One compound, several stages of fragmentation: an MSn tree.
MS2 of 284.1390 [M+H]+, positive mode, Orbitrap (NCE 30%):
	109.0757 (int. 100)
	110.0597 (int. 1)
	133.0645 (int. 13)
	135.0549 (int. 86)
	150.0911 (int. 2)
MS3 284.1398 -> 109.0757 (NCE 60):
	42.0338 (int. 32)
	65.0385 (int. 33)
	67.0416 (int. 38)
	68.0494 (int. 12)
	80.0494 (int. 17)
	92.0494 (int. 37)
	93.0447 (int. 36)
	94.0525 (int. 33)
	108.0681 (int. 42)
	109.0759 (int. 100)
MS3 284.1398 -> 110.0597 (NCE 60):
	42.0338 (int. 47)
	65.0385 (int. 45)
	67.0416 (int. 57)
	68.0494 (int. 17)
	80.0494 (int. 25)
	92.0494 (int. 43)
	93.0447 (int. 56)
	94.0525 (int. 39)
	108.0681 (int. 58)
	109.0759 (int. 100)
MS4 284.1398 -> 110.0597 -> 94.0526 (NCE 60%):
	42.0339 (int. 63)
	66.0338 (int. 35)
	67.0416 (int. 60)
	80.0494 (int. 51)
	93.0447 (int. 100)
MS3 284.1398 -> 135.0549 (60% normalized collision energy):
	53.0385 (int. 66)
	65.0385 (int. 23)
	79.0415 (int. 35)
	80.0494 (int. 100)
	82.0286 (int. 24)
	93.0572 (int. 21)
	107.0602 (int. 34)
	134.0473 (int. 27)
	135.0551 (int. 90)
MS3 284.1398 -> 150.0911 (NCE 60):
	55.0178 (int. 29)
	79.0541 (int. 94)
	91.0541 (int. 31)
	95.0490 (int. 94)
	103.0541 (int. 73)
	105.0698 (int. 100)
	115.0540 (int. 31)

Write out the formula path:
C16H18N3O2+ -(C10H9NO2)-> C6H9N2+
C16H18N3O2+ -(C9H11NO)-> C7H7N2O+
C16H18N3O2+ -(C7H6N2O)-> C9H12NO+
1. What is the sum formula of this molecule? C16H17N3O2
2. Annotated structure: Cc1cnccc1NC(=O)NC1c2ccccc2CC1O
